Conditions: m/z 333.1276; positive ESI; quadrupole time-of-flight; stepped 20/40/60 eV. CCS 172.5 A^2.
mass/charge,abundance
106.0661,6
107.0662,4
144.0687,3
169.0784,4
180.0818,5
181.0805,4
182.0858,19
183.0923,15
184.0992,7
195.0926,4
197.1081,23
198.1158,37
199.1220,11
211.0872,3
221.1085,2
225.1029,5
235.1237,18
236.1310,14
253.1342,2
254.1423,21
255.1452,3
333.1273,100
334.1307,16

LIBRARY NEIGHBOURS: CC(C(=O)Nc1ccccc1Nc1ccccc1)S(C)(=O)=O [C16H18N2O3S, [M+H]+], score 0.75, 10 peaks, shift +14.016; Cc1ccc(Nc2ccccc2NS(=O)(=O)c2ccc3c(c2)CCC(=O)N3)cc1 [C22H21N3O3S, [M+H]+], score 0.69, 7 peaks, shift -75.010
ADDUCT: [M+H]+
FORMULA: C17H20N2O3S
FRAGMENTS: 254.1423 C16H18N2O+; 235.1237 C16H15N2+; 225.1029 C14H13N2O+; 197.1081 C13H13N2+; 195.0926 C13H11N2+; 183.0923 C12H11N2+; 180.0818 C13H10N+; 106.0661 C7H8N+
SMILES: CC(C(=O)Nc1ccccc1N(C)c1ccccc1)S(C)(=O)=O
